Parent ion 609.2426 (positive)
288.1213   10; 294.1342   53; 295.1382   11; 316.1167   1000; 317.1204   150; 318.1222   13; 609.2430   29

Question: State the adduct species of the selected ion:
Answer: [2M+Na]+
Question: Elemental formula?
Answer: C15H19NO5
Question: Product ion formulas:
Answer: 316.1167 C15H19NNaO5+
Question: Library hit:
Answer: 1-[2-(3-methoxyphenoxy)acetyl]-2-methylpyrrolidine-2-carboxylic acid
Question: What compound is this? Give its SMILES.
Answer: COc1cccc(OCC(=O)N2CCCC2(C)C(=O)O)c1
Question: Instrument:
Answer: Bruker timsTOF Pro 2
Question: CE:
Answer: stepped 20/40/60 eV
Question: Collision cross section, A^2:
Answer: 226.6
